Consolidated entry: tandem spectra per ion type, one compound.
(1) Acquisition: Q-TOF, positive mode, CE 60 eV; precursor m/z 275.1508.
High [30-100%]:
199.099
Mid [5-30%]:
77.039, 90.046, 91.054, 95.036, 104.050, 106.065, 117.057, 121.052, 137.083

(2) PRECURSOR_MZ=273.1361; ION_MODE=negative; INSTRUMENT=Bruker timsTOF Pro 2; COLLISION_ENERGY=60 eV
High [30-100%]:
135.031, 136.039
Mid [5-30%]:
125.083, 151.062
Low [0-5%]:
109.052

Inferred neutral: 274.1435 from 275.1508 as [M+H]+, 274.1434 from 273.1361 as [M-H]-
What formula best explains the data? C14H18N4O2. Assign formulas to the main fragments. from the [M-H]- precursor, 151.062 C6H7N4O-; 135.031 C5H3N4O-; 125.083 C5H9N4-. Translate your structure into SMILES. COC(C(=O)Nc1nnc(C(C)C)[nH]1)c1ccccc1.
